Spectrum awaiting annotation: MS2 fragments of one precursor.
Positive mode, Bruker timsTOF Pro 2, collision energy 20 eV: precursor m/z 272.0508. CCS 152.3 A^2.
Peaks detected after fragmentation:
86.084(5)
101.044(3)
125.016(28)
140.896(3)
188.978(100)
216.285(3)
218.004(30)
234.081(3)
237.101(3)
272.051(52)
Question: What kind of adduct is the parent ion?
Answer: [M+H-NH3]+
Question: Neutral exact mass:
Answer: 288.0699
Question: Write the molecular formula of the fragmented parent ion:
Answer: C12H15ClNO2S+
Question: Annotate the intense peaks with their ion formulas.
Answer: 218.004 C8H9ClNO2S+, 188.978 C7H6ClO2S+, 125.016 C7H6Cl+
Question: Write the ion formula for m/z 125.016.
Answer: C7H6Cl+
Question: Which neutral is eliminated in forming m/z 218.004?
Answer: C4H6
Question: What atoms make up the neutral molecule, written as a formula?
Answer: C12H17ClN2O2S
Question: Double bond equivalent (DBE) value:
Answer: 5
Question: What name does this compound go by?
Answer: 1-(4-chloro-2-methylbenzenesulfonyl)piperidin-3-amine
Question: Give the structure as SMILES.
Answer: Cc1cc(Cl)ccc1S(=O)(=O)N1CCCC(N)C1
